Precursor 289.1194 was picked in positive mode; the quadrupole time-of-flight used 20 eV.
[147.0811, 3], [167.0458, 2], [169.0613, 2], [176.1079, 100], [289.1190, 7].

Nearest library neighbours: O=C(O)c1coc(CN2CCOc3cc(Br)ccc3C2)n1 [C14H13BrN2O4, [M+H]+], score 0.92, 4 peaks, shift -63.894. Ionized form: [M+H]+. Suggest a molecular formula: C15H16N2O4. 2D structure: Cc1ccc2c(c1)CN(Cc1nc(C(=O)O)co1)CCO2. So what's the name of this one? 2-[(7-methyl-2,3,4,5-tetrahydro-1,4-benzoxazepin-4-yl)methyl]-1,3-oxazole-4-carboxylic acid.
